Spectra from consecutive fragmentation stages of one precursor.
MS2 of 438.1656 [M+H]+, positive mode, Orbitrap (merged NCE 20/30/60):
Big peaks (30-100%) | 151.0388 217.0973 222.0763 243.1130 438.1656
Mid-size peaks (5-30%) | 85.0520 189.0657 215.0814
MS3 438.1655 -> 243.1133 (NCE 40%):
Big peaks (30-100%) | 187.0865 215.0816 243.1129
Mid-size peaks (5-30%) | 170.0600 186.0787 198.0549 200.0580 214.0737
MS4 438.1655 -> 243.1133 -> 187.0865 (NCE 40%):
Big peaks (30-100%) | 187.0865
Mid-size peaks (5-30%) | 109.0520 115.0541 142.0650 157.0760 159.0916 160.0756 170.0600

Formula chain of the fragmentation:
C23H24N3O6+ -(C9H9NO4)-> C14H15N2O2+ -(C3H4O)-> C11H11N2O+
Provide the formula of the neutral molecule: C23H23N3O6. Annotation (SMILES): C1Oc2ccc(OCC(=O)NCCn3nc(-c4ccc(OCC)cc4)ccc3=O)cc2O1.
